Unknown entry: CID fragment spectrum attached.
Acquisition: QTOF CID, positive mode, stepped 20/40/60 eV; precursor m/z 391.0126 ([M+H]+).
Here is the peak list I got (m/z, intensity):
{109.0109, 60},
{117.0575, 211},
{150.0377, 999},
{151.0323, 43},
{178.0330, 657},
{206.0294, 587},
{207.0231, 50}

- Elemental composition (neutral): C17H15BrN2O2S
- Suggested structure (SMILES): Cc1ccc(NC(=O)CN2C(=O)CSc3ccccc32)c(Br)c1
